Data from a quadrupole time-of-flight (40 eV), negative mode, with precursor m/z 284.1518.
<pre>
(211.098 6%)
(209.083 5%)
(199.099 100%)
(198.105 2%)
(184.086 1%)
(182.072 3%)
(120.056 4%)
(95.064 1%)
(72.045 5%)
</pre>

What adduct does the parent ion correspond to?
[M-H]-
Predicted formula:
C15H19N5O
Identify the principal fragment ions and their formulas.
211.098 C12H11N4-; 209.083 C12H9N4-; 199.099 C11H11N4-; 120.056 C6H6N3-; 72.045 C3H6NO-
SMILES:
c1cc(-c2nc(C)c(C)c(NCCC(=O)NC)n2)ccn1
What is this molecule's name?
3-{[5,6-dimethyl-2-(pyridin-4-yl)pyrimidin-4-yl]amino}-N-methylpropanamide
